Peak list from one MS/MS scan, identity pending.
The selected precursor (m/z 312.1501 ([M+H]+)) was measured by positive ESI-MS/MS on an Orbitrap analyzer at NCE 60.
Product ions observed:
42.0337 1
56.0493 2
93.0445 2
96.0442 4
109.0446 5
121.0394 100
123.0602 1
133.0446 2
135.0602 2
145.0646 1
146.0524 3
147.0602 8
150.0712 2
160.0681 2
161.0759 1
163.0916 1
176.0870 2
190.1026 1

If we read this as [M+H]+, the neutral should be 312.1501 - 1.0073 = 311.1428 Da.
There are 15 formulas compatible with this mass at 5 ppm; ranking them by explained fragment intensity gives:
C18H18FN3O -1.8 ppm, 100%
C13H21N5O2S +3.9 ppm, 78%
C8H16F3N9O -0.5 ppm, 27%
C11H15F2N9 +3.1 ppm, 25%
A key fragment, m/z 147.0602, matches C10H8F+ derived from C18H18FN3O and has no counterpart in C13H21N5O2S.
On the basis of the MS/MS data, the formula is C18H18FN3O (-1.8 ppm; 11 rings and double bonds).
Annotated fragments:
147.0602 C10H8F+, loss of C8H11N3O
121.0394 C6H5N2O+, loss of C12H14FN
109.0446 C7H6F+, loss of C11H13N3O; fluorobenzyl
96.0442 C5H6NO+, loss of C13H13FN2
Cleaved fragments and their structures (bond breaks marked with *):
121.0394 *C(=O)Nc1ccncc1
Candidate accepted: O=C(Nc1ccncc1)N1CCC(=Cc2ccccc2F)CC1, C18H18FN3O.
